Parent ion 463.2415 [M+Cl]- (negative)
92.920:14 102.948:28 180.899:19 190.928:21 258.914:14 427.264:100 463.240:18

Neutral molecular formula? C23H36N6S
What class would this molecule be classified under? Diazinanes / Piperazines
Structure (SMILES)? N(C(=S)NCCN(CC)CC)c1ccc2nc(N3CCN(CC)CC3)cc(C)c2c1
State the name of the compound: D-I03
Which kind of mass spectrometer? Orbitrap ID-X
Which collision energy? merged NCE 15/20/60
